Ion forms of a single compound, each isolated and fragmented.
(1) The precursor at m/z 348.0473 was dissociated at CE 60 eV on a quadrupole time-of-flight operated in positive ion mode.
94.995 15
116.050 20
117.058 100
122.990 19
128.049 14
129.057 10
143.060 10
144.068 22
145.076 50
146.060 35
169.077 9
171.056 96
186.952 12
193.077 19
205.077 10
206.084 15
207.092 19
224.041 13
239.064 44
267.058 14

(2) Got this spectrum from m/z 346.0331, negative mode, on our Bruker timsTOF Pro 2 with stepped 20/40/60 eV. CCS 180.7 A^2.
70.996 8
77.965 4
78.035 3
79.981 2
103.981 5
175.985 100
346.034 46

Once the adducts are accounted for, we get 347.0400 from 348.0473 as [M+H]+; 347.0404 from 346.0331 as [M-H]-.
1. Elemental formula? C15H13N3O3S2
2. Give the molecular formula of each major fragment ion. from the [M+H]+ precursor, 239.064 C14H11N2S+, 171.056 C10H7N2O+, 145.076 C9H9N2+, 144.068 C9H8N2+, 122.990 C6H3OS+
3. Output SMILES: Cc1cc(S(N)(=O)=O)sc1C(=O)Nc1ccc2ncccc2c1
